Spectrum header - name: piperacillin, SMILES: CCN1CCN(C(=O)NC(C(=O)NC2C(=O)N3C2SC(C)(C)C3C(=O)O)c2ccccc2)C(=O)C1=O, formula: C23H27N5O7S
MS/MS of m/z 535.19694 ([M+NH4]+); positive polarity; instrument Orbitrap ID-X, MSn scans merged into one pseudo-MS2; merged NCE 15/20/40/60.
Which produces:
tall [>30%]: [115.04999 [C4H7N2O2+], 143.08130 [C6H11N2O2+]]
medium [5-30%]: [42.03381 [C2H4N+], 44.04945 [C2H6N+], 70.02858 [C3H4NO+], 87.02616 [C4H7S+], 114.03700 [C5H8NS+], 132.04419 [C8H6NO+], 160.04253 [C6H10NO2S+]]
short [<5%]: [44.97931 [CHS+], 53.03851 [C4H5+], 70.06499 [C4H8N+], 87.05514 [C3H7N2O+], 97.03945 [C4H5N2O+], 302.11610]
